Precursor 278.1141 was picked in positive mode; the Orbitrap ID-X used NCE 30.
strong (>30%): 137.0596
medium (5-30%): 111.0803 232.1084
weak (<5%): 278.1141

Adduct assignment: [M+H]+. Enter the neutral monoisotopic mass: 277.1063. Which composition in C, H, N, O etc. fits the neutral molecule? C13H15N3O4. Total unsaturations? 8. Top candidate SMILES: o1c(C)c(C)c(C(=O)Nc2cnn(CC(=O)O)c2)c1C.
